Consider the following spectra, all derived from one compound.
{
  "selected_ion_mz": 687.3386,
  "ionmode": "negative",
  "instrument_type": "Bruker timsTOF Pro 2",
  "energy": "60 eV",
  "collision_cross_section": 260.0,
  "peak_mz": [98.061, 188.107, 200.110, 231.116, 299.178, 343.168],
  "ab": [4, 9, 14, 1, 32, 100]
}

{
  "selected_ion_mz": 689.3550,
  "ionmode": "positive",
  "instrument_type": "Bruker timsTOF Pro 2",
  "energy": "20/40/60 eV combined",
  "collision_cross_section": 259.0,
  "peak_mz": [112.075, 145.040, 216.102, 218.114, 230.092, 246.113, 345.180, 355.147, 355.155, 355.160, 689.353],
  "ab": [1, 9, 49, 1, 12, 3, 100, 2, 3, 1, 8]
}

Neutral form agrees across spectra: 344.1729 from 687.3386 as [2M-H]-; 344.1739 from 689.3550 as [2M+H]+.
Formula:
C19H24N2O4
Write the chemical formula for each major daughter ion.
from the [2M-H]- precursor, 343.168 C19H23N2O4-, 299.178 C18H23N2O2-, 200.110 C13H14NO-, 188.107 C12H14NO-, 98.061 C5H8NO-
Putative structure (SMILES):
O=C(O)C1CCN(C(=O)c2ccc(CN3CCCCC3=O)cc2)CC1
